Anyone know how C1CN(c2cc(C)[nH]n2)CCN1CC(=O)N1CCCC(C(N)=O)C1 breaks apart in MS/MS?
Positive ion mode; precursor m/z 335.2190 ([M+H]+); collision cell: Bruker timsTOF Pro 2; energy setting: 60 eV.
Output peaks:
**tall (>30%)** 164.106,149.083
**medium (5-30%)** 108.056,136.088,124.088,82.065,98.072,70.065
Ion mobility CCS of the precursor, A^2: 183.7
